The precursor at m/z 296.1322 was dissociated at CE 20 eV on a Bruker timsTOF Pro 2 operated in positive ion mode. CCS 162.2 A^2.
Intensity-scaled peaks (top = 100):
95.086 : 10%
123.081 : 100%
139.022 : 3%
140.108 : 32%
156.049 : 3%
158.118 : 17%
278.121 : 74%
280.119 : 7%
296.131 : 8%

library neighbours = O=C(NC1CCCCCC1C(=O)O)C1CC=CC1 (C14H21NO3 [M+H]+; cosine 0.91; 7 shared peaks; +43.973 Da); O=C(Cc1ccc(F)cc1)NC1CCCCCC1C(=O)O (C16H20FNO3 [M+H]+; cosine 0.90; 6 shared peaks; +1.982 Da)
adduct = [M+H]+
candidate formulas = C8H21N7OS2 (+0.1 ppm), C12H22FNO4S (-1.5 ppm), C15H21NO3S (+2.4 ppm), C7H17F4N5O3 (-6.2 ppm); 21 CHNOPSFCl formulas within 10 ppm
formula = C15H21NO3S
neutral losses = H2O (water) to 278.121
smiles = C(=O)(O)C1CCCCCC1NC(=O)CCc1ccsc1
name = 2-[3-(thiophen-3-yl)propanamido]cycloheptane-1-carboxylic acid
